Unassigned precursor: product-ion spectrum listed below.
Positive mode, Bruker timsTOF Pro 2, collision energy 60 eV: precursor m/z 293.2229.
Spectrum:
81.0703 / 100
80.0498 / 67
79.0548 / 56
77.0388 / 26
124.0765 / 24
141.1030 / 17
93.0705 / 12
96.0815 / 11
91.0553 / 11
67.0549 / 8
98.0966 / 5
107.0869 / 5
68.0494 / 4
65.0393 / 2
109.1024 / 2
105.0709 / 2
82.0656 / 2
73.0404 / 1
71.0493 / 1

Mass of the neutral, [M+H]+ basis: 293.2229 - 1.0073 = 292.2156 Da
Mass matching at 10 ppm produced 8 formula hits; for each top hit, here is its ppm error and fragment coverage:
C10H28N8S -0.5 ppm, 43%
C17H28N2O2 +1.9 ppm, 100%
C12H29ClN6 +4.8 ppm, 2%
C10H25FN8O +7.1 ppm, 43%
best_formula=C17H28N2O2 ppm_error=+1.9 rdbe=5
Breaking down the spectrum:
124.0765 C7H10NO+, loss of C10H19NO
81.0703 C6H9+, loss of C11H20N2O2
80.0498 C5H6N+, loss of C12H23NO2
79.0548 C6H7+, loss of C11H22N2O2
77.0388 C6H5+, loss of C11H24N2O2
The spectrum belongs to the C17H28N2O2 compound O=C(NC1CCOC2(CCCCC2)C1)N1CC2CCC1C2.
